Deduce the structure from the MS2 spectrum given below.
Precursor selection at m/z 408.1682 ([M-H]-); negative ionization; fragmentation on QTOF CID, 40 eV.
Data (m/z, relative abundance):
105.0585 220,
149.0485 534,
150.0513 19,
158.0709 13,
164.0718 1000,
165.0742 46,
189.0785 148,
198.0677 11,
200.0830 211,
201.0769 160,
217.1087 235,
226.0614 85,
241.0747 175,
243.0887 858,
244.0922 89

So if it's [M-H]-, the molecule itself is 408.1682 + 1.0073 = 409.1755 Da.
10 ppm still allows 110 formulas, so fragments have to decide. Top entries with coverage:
C21H23N5O4 +1.2 ppm, 100%
C18H24FN5O5 -1.6 ppm, 100%
C21H31NO3S2 +2.3 ppm, 100%
C19H28N3O5P -2.9 ppm, 100%
Equal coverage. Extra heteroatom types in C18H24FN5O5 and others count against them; C21H23N5O4 stands (+1.2 ppm, RDBE 13).
Top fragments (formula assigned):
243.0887 C12H11N4O2-, loss of C9H11NO2
241.0747 C12H9N4O2-, loss of C9H13NO2
226.0614 C12H8N3O2-, loss of C9H14N2O2
217.1087 C11H13N4O-, loss of C10H9NO3
201.0769 C10H9N4O-, loss of C11H13NO3
200.0830 C11H10N3O-, loss of C10H12N2O3
189.0785 C9H9N4O-, loss of C12H13NO3
164.0718 C9H10NO2-, loss of C12H12N4O2
105.0585 C7H7N-, loss of C14H15N4O4
Fragment-to-structure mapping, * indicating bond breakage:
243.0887 *C(=O)CCc1c(C)nc2c(C(N)=O)cnn2c1C
241.0747 *NC(=O)CCc1c(C)nc2c(C(*)=O)cnn2c1C
226.0614 *C(=O)CCc1c(C)nc2c(C(*)=O)cnn2c1C
217.1087 *CCc1c(C)nc2c(C(N)=O)cnn2c1C
Compound: COC(=O)c1ccc(C)c(NC(=O)CCc2c(C)nc3c(C(N)=O)cnn3c2C)c1; Formula: C21H23N5O4
